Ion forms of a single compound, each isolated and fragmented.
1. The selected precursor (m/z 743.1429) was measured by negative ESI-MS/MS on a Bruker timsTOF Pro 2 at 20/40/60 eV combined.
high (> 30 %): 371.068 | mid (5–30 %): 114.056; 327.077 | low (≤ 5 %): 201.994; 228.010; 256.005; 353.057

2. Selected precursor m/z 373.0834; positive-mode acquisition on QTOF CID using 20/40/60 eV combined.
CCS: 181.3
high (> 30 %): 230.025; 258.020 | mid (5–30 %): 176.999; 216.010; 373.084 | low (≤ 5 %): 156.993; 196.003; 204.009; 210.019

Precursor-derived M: 372.0751 from 743.1429 as [2M-H]-, 372.0761 from 373.0834 as [M+H]+.
Q: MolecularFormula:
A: C16H15F3N2O3S
Q: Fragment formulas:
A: from the [2M-H]- precursor, 371.068 C16H14F3N2O3S-; 201.994 C8H3F3NS-; 114.056 C5H8NO2-
Q: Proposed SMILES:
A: O=C(O)C1CCCN1C(=O)CCc1nc2cc(C(F)(F)F)ccc2s1
